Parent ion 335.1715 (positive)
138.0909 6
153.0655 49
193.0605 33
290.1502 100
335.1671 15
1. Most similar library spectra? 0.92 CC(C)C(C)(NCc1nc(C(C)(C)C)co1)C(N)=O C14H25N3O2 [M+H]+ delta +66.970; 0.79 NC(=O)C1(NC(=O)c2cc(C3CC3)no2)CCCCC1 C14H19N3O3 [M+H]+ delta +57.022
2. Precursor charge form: [M+H]+
3. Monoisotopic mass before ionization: 334.1641
4. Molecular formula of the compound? C16H22N4O4
5. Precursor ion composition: C16H23N4O4+
6. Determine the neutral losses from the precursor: CH3NO (formamide (or NH3 + CO)) to 290.1502
7. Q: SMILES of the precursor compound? COC(=O)c1cccc(NC(=O)CNC2(C(N)=O)CCCCC2)n1
8. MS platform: Orbitrap ID-X
9. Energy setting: 20% (normalized)
